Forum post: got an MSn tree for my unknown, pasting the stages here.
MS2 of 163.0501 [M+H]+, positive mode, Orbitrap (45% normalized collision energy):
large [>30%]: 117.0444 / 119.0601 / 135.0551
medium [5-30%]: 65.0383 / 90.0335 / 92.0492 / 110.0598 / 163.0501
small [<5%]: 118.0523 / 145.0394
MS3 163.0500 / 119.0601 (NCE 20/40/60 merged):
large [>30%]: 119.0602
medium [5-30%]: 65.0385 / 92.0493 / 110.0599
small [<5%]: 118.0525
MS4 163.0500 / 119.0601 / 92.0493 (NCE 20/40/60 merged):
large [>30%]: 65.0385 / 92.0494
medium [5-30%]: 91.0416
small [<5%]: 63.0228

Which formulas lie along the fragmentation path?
C8H7N2O2+, minus CO2 gives C7H7N2+, minus CHN gives C6H6N+
Empirical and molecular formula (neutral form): C8H6N2O2. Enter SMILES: O=C(O)c1cnc2[nH]ccc2c1.
